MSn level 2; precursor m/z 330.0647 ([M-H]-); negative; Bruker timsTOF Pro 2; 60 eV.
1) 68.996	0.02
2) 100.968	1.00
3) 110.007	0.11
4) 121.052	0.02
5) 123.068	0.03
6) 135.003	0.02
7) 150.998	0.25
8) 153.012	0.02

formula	C12H12F3N5OS
smiles	O=C(NCCCc1nc[nH]n1)c1cccnc1SC(F)(F)F
name	N-[3-(1H-1,2,4-triazol-3-yl)propyl]-2-[(trifluoromethyl)sulfanyl]pyridine-3-carboxamide
